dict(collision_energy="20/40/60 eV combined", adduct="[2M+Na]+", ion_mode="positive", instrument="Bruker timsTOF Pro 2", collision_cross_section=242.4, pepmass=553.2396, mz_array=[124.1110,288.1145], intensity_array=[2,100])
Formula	C13H19N3OS
Smiles	Cc1cc(C(=O)NCC23CCCN2CCC3)ns1
Name	N-[(hexahydro-1H-pyrrolizin-7a-yl)methyl]-5-methyl-1,2-thiazole-3-carboxamide
